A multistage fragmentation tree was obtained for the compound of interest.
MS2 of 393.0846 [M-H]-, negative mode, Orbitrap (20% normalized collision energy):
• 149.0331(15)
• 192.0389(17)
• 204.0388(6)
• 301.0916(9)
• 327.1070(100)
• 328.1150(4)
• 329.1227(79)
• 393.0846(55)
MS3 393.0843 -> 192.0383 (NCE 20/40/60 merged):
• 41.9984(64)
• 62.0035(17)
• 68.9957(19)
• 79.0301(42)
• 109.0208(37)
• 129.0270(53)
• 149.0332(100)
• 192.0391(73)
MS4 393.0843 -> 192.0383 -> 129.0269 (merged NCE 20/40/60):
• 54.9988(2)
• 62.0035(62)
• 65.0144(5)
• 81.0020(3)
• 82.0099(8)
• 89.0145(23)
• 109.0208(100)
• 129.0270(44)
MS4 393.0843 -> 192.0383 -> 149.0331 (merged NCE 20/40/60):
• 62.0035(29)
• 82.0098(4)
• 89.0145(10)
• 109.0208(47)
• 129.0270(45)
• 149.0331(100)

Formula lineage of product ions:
C14H16F3N4O4S- -(C5H12FNO4S)-> C9H4F2N3- -(C4HN)-> C5H3F2N2-
Which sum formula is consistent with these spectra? C14H17F3N4O4S
Structure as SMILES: CNC(=O)C1CCS(=O)(=O)C12CN(C(=O)c1n[nH]c(C(F)(F)F)c1C)C2
